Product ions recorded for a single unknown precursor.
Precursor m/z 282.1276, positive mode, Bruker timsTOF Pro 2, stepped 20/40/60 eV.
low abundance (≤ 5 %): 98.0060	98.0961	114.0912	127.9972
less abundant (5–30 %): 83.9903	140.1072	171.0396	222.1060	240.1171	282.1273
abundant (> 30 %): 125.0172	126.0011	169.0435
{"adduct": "[M+H]+", "neutral_losses": "C2H2O (ketene) to 240.1171", "formula": "C13H19N3O2S", "smiles": "CC(=O)N1CCN(C(=O)c2csc(C)n2)C(C)(C)C1"}
